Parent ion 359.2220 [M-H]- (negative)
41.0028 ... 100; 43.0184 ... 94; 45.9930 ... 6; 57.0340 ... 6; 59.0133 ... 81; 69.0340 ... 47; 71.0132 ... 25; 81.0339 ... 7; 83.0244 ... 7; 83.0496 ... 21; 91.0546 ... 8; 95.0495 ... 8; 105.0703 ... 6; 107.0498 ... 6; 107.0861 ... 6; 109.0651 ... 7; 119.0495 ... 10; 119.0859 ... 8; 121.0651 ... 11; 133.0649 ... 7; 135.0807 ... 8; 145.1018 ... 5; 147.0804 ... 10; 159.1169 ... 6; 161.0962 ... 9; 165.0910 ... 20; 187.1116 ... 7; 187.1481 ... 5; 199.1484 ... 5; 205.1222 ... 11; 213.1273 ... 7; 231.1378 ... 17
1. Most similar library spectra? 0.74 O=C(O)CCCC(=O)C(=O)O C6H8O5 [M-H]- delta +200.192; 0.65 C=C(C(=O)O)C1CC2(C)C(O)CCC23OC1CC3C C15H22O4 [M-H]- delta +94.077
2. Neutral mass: 360.2301
3. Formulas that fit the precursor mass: C16H33N4O3P (+0.7 ppm), C17H32F4O3 (+1.4 ppm), C22H32O4 (-2.2 ppm); 13 CHNOPSFCl formulas within 5 ppm
4. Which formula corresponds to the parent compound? C22H32O4
5. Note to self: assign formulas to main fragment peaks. 59.0133 C2H3O2-, 43.0184 C2H3O-, 41.0028 C2HO-
6. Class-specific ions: 59.0133 = acetate or sugar cross-ring ion
7. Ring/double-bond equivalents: 7
8. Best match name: Iloprost
9. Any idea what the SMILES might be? CC#CCC(C)C(O)C=CC1C(O)CC2CC(=CCCCC(=O)O)CC21
10. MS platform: Orbitrap ID-X
11. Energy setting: NCE 60
